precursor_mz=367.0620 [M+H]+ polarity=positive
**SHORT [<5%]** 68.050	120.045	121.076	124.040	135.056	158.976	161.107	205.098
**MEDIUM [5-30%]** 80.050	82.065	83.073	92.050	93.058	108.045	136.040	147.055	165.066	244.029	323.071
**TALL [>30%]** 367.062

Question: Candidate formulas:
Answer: C14H19ClO7S (+2.0 ppm), C17H16Cl2N2O3 (+2.5 ppm), C12H10N6O8 (-3.5 ppm), C15H17F3O3S2 (-6.5 ppm), C17H11N4O4P (+8.0 ppm); 169 CHNOPSFCl formulas within 10 ppm
Question: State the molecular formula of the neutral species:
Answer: C17H16Cl2N2O3
Question: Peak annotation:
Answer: 244.029 C11H12Cl2NO+; 165.066 C8H9N2O2+; 147.055 C8H7N2O+; 136.040 C7H6NO2+; 108.045 C6H6NO+; 93.058 C6H7N+; 92.050 C6H6N+; 80.050 C5H6N+
Question: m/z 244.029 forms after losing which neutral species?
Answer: C6H5NO2
Question: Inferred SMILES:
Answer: O=C(O)c1cccnc1CN1CCC(Oc2ccc(Cl)c(Cl)c2)C1
Question: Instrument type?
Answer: Bruker timsTOF Pro 2
Question: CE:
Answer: 20/40/60 eV combined
Question: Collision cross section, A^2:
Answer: 184.6
